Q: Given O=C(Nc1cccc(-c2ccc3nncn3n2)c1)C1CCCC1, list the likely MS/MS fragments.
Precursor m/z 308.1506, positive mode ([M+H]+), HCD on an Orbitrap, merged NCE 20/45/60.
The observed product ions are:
> 30 %:
69.0695,308.1504
5–30 %:
92.0491,97.0644,212.0930
≤ 5 %:
65.0382,110.0596,222.0775
